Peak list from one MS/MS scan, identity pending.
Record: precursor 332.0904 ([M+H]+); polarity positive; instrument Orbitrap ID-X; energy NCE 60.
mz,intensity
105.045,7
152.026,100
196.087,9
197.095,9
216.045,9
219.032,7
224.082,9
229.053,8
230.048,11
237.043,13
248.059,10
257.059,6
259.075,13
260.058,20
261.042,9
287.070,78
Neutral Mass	331.0836
Neutral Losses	CH3NO (formamide (or NH3 + CO)) to 287.070
Formula	C15H14ClN5O2
Rdbe	11
Smiles	c1ccc(-n2nc3c(=O)n(CC(N)=O)nc(C)c3c2C)c(Cl)c1
